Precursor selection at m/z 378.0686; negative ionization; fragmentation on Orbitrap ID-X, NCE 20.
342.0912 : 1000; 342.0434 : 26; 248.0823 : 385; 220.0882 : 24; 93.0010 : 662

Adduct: [M+Cl]-
Neutral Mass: 343.0991
Candidate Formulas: C17H17N3O3S (+0.4 ppm), C13H21F3NO2PS (+2.7 ppm), C8H17F4N3O7 (-3.1 ppm), C14H15F2N3O5 (+3.6 ppm); 40 CHNOPSFCl formulas within 5 ppm
Formula: C17H17N3O3S
Smiles: c1(-n2cnc3ccccc32)ccc(CNC(=O)CS(C)(=O)=O)cc1
